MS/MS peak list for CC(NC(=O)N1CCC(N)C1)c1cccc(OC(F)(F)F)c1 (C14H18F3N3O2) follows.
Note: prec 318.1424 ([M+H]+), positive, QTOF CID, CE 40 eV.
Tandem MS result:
S (over 30%): 189.053 [C9H8F3O+]	113.071 [C5H9N2O+]	103.055 [C8H7+]	85.040 [C3H5N2O+]	70.066 [C4H8N+]
M (5 to 30%): 123.061	87.092 [C4H11N2+]	77.039
W (up to 5%): 149.040 [C9H6FO+]	130.098 [C5H12N3O+]	96.045 [C5H6NO+]	68.050 [C4H6N+]
Ion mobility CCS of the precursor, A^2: 169.2
